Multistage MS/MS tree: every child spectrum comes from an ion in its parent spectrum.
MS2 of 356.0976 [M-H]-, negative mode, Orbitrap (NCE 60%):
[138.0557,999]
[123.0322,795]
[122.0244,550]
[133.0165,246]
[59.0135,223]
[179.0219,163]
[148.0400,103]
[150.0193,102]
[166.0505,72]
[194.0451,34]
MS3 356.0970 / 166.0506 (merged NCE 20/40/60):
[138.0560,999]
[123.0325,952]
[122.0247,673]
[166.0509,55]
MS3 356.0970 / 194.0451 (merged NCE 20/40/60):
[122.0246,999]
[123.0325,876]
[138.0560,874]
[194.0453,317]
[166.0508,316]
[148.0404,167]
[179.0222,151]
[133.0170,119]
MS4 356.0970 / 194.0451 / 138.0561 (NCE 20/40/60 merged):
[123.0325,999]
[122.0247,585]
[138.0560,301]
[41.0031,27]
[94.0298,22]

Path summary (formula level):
C15H18NO9-, minus C7H10O6 gives C8H8NO3-
C15H18NO9-, minus C6H10O5 gives C9H8NO4-, minus C2O2 gives C7H8NO2-
{"formula": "C15H19NO9", "smiles": "C1(O)C(O)C(CO)OC(OC2Oc3cc(OC)ccc3NC2=O)C1O", "name": "(2S,3R,4S,5S,6R)-2-[[(2R)-3-hydroxy-7-methoxy-2H-1,4-benzoxazin-2-yl]oxy]-6-(hydroxymethyl)oxane-3,4,5-triol"}
